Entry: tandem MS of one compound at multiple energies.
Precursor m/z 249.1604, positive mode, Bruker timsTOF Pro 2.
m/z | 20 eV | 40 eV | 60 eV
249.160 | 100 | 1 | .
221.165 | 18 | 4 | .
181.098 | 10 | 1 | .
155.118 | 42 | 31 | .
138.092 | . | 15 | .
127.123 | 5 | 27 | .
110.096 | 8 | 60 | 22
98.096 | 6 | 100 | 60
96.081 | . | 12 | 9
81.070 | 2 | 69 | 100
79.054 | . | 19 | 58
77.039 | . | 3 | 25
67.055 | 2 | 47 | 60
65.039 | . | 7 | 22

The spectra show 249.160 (C14H21N2O2+) as the strongest signal at low energy, with 81.070 (C6H9+) taking its place at high energy.
adduct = [M+H]+
fragments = 221.165 C13H21N2O+; 155.118 C8H15N2O+; 138.092 C8H12NO+; 127.123 C7H15N2+; 110.096 C7H12N+; 98.096 C6H12N+; 96.081 C6H10N+; 81.070 C6H9+
formula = C14H20N2O2
smiles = O=C1CN(C(=O)C2CC=CC2)C2CCCCC2N1
